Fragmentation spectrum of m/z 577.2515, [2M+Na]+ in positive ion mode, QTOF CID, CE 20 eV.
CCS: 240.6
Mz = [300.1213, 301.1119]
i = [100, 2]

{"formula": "C15H19NO4"}
